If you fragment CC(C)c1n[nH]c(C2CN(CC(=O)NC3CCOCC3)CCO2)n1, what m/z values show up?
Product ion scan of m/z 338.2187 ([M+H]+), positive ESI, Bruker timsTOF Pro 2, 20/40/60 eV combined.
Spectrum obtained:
mz  RA
84.045  4
98.061  5
122.072  3
123.079  6
129.066  3
138.103  46
165.114  3
179.129  3
181.145  10
209.140  37
213.124  14
338.220  100
